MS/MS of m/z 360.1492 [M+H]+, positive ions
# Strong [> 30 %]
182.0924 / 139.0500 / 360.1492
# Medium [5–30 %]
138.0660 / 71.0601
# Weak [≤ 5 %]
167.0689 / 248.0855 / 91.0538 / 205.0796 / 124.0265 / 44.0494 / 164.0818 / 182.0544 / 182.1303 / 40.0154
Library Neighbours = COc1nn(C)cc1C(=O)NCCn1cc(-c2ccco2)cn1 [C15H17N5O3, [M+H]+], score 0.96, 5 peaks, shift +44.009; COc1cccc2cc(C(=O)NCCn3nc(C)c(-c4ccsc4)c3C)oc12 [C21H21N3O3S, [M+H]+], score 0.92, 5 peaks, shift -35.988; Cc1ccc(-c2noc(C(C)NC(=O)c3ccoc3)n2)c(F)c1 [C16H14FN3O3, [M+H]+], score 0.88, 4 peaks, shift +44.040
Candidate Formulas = C9H23ClFN9OS (+0.1 ppm), C17H18F5N3 (-0.5 ppm), C17H21N5O2S (+0.9 ppm), C14H22FN5O3S (-2.3 ppm), C14H28ClFNO4P (-2.6 ppm); 33 CHNOPSFCl formulas within 5 ppm
Formula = C17H21N5O2S
Groups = amide; methoxy; thiophene; pyrazole
Smiles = COc1nn(C)cc1C(=O)NCCn1nc(C)c(-c2cccs2)c1C
Instrument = Orbitrap ID-X
Collision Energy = NCE 20/30/60 merged
